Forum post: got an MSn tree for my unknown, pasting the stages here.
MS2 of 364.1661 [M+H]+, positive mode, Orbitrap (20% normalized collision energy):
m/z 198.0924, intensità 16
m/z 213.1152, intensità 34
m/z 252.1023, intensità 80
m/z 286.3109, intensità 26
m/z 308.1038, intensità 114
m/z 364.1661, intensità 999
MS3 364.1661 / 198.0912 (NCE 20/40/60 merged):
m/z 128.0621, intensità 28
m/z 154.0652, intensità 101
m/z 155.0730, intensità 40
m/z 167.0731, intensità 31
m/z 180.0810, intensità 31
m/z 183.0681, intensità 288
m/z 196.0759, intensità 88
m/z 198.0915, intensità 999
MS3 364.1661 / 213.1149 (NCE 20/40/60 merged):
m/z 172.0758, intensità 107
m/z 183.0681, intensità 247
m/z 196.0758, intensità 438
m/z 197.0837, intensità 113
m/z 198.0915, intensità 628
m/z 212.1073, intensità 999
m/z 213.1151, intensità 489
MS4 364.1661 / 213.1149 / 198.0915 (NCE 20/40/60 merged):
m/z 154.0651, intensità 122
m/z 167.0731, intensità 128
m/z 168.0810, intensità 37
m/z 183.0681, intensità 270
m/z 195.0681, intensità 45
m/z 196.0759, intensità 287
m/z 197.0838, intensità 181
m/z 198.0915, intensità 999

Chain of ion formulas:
C21H22N3O3+, minus C8H10N2O2 gives C13H12NO+
C21H22N3O3+, minus C7H7N2O2 gives C14H15NO+, minus CH3 gives C13H12NO+
- Deduce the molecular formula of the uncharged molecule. C21H21N3O3
- Which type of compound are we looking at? Piperazinoazepines
- Canonical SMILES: CC1(C)C=CN2C(=O)C3=CCCN3C(=O)C2CC12Nc1ccccc1C2=O
- Record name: Austamide
